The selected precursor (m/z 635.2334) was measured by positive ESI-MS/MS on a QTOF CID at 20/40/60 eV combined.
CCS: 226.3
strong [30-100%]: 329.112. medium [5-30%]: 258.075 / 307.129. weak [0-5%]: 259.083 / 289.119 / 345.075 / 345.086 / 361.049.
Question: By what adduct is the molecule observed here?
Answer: [2M+Na]+
Question: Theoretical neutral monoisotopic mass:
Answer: 306.1216
Question: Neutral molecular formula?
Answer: C15H18N2O5
Question: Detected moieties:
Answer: carboxylic acid; amide; lactam; benzene ring
Question: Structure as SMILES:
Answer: CN(CC(=O)O)C(=O)COc1ccc(N2CCCC2=O)cc1
